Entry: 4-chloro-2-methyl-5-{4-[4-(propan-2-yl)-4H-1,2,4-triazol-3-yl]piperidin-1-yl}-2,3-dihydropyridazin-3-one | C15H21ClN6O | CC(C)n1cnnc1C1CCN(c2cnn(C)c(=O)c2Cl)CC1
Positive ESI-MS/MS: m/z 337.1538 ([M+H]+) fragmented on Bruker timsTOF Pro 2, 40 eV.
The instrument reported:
124.087 6
136.087 15
151.099 4
164.083 6
172.027 15
190.098 100
217.108 6
224.059 13
231.099 4
232.120 9
259.130 26
293.092 6
295.108 73
